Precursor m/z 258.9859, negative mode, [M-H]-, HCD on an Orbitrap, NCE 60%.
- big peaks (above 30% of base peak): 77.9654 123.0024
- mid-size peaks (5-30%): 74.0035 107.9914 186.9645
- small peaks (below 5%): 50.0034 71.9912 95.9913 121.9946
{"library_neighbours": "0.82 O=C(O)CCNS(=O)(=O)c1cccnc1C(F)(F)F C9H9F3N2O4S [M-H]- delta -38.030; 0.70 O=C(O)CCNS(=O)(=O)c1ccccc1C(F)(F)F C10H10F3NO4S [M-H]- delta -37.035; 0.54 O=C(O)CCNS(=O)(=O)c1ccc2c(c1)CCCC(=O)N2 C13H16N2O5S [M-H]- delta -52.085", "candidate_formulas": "C6H8ClF2N2O3P (+1.0 ppm), C8H8N2O4S2 (+2.4 ppm), C7H10ClFO5S (+3.9 ppm), C6H10FO6PS (+4.6 ppm); 24 CHNOPSFCl formulas within 5 ppm", "formula": "C8H8N2O4S2", "smiles": "N#Cc1sccc1S(=O)(=O)NCCC(=O)O"}
